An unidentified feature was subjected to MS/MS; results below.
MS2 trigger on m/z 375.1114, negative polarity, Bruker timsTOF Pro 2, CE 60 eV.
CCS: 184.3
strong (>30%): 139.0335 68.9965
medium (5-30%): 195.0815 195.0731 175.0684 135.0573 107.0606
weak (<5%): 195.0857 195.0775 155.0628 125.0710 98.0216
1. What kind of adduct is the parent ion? [M-H]-
2. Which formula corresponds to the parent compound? C15H19F3N4O2S
3. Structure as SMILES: Cc1cc(C)nc(SCC(=O)N2CCCC2C(=O)NCC(F)(F)F)n1
